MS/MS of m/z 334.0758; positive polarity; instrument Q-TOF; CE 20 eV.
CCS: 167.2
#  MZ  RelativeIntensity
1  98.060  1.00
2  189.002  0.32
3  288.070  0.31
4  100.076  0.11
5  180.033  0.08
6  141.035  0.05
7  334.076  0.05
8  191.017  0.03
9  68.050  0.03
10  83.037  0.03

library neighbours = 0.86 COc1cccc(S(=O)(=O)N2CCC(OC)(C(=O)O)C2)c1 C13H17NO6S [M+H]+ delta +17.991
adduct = [M+H]+
neutral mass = 333.0682
formula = C13H16FNO6S
fragments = 288.070 C12H15FNO4S+, 189.002 C7H6FO3S+, 180.033 C5H10NO4S+, 100.076 C5H10NO+, 98.060 C5H8NO+
smiles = COc1ccc(S(=O)(=O)N2CCC(OC)(C(=O)O)C2)c(F)c1
